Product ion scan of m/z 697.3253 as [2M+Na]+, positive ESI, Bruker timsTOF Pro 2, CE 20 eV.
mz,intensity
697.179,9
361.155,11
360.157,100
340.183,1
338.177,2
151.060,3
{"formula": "C21H23NO3", "fragments": "360.157 C21H23NNaO3+"}
